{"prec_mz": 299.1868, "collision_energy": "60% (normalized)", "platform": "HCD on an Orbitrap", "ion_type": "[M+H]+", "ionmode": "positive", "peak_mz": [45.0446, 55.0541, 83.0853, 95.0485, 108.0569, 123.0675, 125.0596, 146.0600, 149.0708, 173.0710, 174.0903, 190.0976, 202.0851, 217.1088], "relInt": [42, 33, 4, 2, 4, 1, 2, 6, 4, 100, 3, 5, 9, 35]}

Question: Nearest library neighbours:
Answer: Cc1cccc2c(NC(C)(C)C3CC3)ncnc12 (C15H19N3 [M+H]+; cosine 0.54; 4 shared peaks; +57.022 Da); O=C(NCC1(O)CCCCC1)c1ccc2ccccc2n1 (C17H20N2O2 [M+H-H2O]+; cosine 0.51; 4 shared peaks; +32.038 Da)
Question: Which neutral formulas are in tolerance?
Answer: C9H24ClFN8 (-0.4 ppm), C17H22N4O (+0.5 ppm), C17H30S2 (+2.1 ppm), C14H23FN4O2 (-3.3 ppm); 7 CHNOPSFCl formulas within 5 ppm
Question: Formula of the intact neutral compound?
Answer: C17H22N4O
Question: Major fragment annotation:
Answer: 217.1088 C11H13N4O+, 202.0851 C10H10N4O+, 108.0569 C7H8O+, 83.0853 C6H11+, 55.0541 C4H7+
Question: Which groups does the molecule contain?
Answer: methoxy, aniline nitrogen, benzene ring, pyrimidine
Question: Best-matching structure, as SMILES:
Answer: COc1ccc(Nc2cc(NC3CCCCC3)ncn2)cc1
Question: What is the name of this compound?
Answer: VUT-MK142
